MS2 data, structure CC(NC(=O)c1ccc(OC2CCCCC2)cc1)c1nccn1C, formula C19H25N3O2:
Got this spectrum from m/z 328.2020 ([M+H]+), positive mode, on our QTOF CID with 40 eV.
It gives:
121.029|100 (C7H5O2+),109.076|67 (C6H9N2+),93.034|7 (C6H5O+)
Collision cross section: 192.4
